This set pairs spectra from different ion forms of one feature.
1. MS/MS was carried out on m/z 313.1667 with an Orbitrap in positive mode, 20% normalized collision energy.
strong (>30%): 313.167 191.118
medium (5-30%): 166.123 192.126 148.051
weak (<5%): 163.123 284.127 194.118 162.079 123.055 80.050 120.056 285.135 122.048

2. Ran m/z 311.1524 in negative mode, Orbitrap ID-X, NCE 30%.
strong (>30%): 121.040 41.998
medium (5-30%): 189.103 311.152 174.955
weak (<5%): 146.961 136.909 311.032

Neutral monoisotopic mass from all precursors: 312.1594 from 313.1667 as [M+H]+, 312.1597 from 311.1524 as [M-H]-.
Formula	C17H20N4O2
Fragments	from the [M-H]- precursor, 189.103 C11H13N2O-; 121.040 C6H5N2O-; 41.998 CNO-
Smiles	c1cc(C(=O)NN=Cc2ccc(N(CC)CC)cc2O)ccn1
